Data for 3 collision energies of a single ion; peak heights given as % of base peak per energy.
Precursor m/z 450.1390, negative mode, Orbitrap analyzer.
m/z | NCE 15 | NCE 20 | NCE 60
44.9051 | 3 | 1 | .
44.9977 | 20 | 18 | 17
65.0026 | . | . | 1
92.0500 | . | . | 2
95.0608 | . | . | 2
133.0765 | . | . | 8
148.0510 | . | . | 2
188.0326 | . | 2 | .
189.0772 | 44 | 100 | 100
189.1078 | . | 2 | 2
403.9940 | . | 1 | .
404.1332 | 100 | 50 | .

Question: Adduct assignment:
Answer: [M+HCOO]-
Question: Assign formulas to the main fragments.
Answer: 404.1332 C19H17F3N5O2-
Question: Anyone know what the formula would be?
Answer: C19H18F3N5O2
Question: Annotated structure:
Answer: Cc1cc(C)n(-c2ccc(=O)n(CCNC(=O)c3cccc(C(F)(F)F)c3)n2)n1
